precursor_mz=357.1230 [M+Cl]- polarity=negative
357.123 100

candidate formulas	C22H20F2 (+0.9 ppm), C17H18N6O (-1.9 ppm), C12H18F4N6 (+2.1 ppm), C14H27FN2OS2 (-4.0 ppm), C11H23ClN6O3 (+4.9 ppm); 19 CHNOPSFCl formulas within 5 ppm
formula	C17H18N6O
instrument	Orbitrap ID-X
collision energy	stepped or merged NCE 15/20/60
